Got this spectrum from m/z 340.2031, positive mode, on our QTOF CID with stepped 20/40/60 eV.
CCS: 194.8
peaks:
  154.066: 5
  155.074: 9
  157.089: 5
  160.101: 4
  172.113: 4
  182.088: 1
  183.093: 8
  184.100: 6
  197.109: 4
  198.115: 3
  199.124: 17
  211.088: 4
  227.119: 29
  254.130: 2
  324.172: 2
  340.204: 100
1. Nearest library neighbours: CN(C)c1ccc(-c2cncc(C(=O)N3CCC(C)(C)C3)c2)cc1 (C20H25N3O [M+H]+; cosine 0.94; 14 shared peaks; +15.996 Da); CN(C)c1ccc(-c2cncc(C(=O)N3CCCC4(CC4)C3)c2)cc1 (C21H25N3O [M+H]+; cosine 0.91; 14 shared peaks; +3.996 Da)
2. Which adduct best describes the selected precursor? [M+H]+
3. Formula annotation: C20H25N3O2
4. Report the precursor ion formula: C20H26N3O2+
5. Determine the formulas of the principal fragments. 227.119 C14H15N2O+, 199.124 C13H15N2+, 155.074 C11H9N+
6. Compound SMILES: CN(C)c1ccc(-c2cncc(C(=O)N3CCC(C)(O)CC3)c2)cc1
